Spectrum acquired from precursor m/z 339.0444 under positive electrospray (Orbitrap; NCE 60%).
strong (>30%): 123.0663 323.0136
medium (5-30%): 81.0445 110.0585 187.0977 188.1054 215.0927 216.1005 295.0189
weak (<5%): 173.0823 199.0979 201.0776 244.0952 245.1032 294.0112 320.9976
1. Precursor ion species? [M+H]+
2. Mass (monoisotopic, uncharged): 338.0378
3. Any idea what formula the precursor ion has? C13H16BrN4O2+
4. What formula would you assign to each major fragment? 323.0136 C12H12BrN4O2+, 215.0927 C11H11N4O+, 123.0663 C5H7N4+
5. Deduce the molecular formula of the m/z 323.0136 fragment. C12H12BrN4O2+
6. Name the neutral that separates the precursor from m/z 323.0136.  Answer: CH4
7. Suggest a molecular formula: C13H15BrN4O2
8. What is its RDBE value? 8
9. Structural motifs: methoxy; benzene ring; pyrimidine; aryl bromide
10. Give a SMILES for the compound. COc1cc(Cc2cnc(N)nc2N)cc(Br)c1OC
